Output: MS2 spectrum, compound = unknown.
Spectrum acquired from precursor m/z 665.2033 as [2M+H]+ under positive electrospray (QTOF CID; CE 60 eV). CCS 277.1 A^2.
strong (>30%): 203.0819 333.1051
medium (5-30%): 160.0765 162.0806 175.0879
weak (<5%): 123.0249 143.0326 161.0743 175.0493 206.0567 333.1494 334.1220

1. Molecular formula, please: C17H14F2N2O3
2. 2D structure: c1(OCC(=O)Nc2ccc3c(c2)CCC(=O)N3)cc(F)ccc1F
